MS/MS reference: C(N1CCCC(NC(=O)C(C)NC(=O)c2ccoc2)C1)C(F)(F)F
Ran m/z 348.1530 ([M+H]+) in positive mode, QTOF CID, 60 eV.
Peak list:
high (> 30 %):
95.013 [C5H3O2+]
mid (5–30 %):
110.021 [C3H3F3N+]; 138.053 [C5H7F3N+]; 166.084 [C7H11F3N+]
low (≤ 5 %):
112.037 [C3H5F3N+]
CCS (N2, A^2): 174.7
